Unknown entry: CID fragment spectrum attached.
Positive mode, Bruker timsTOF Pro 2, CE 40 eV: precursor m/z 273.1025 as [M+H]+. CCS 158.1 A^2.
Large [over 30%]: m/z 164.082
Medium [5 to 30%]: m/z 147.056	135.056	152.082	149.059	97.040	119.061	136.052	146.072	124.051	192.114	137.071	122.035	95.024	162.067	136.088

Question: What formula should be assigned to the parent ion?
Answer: C10H17N4O3S+
Question: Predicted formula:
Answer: C10H16N4O3S
Question: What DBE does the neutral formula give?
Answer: 5
Question: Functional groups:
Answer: aniline nitrogen; sulfonamide; pyrrolidine
Question: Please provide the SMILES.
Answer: S(N)(=O)(=O)C1CCN(c2nccnc2OCC)C1
